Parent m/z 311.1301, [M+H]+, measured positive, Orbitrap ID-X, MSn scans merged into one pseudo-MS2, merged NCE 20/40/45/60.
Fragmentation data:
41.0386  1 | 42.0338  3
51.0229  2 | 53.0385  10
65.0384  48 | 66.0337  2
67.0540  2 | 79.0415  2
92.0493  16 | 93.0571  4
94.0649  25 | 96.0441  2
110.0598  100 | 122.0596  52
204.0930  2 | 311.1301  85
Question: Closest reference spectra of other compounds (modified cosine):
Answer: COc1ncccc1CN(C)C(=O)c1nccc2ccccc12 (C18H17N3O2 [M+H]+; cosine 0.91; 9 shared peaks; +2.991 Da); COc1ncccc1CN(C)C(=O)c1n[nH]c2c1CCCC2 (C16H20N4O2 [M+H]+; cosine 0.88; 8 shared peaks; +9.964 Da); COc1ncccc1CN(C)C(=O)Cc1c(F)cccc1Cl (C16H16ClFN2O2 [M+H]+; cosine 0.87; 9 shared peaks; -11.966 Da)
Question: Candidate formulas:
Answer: C17H15FN4O (-0.5 ppm), C14H24F2OS2 (-2.7 ppm), C12H15F5N4 (+3.7 ppm); 20 CHNOPSFCl formulas within 5 ppm
Question: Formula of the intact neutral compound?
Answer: C17H15FN4O
Question: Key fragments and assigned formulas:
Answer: 122.0596 C7H8NO+; 110.0598 C6H8NO+; 94.0649 C6H8N+; 92.0493 C6H6N+
Question: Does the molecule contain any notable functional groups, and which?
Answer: methoxy; benzene ring; pyridine; pyrimidine; aryl fluoride
Question: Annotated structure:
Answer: COc1ncccc1CNc1ncnc(-c2ccccc2)c1F
